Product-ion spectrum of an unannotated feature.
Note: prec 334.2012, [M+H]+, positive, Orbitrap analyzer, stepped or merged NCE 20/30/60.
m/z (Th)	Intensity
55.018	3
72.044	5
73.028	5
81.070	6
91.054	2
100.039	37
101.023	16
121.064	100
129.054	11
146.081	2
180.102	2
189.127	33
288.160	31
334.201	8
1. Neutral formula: C19H27NO4
2. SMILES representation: CCOC(=O)CCC(=O)NCC1(c2ccc(OC)cc2)CCCC1
